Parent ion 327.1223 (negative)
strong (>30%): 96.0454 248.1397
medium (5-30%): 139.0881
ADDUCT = [M+Cl]-
CANDIDATE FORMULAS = C14H20N4O3 (-2.2 ppm), C10H16N10O (+7.0 ppm), C14H25FO3S (+7.0 ppm); 15 CHNOPSFCl formulas within 10 ppm
FORMULA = C14H20N4O3
FRAGMENTS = 248.1397 C13H18N3O2-, 139.0881 C7H11N2O-, 96.0454 C5H6NO-
SMILES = CCn1cc(CNC(=O)C23CCC2CNC3)c(=O)[nH]c1=O
INSTRUMENT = Bruker timsTOF Pro 2
COLLISION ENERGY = 40 eV
CCS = 176.2
